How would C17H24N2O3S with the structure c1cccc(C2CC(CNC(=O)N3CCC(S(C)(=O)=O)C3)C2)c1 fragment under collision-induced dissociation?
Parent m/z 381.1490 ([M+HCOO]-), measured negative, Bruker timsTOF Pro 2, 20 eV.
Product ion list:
	78.9851 / 999 [CH3O2S-]
	335.1434 / 571 [C17H23N2O3S-]
	203.1214 / 140
	381.1512 / 98
	169.0794 / 33
	337.1381 / 25
